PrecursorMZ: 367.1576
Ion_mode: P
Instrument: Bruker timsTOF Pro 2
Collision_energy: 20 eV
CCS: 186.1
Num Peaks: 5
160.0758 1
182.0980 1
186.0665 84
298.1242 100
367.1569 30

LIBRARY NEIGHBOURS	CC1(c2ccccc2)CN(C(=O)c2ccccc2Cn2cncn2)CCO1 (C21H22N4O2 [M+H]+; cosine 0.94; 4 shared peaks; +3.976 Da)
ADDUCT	[M+H]+
NEUTRAL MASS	366.1492
FORMULA	C20H19FN4O2
FRAGMENTS	298.1242 C18H17FNO2+, 186.0665 C10H8N3O+
SMILES	O=C(c1ccccc1Cn1cncn1)N1CCOC(c2ccccc2F)C1
